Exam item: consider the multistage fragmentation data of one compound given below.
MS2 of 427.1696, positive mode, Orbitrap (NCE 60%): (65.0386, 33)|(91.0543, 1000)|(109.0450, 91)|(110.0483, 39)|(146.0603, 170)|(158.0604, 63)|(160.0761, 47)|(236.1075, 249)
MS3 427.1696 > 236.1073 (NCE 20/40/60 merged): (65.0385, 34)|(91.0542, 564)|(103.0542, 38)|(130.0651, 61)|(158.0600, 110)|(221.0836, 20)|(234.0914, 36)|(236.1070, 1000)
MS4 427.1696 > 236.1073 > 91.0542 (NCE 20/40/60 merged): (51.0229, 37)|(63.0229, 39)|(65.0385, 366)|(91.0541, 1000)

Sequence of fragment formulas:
C23H27N2O4S+ -(C7H13NO3S)-> C16H14NO+ -(C9H7NO)-> C7H7+
1. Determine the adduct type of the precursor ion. [M+H]+
2. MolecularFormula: C23H26N2O4S
3. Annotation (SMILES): C(Oc1ccc2ccn(CCC(=O)NC(CCSC)C(=O)O)c2c1)c1ccccc1
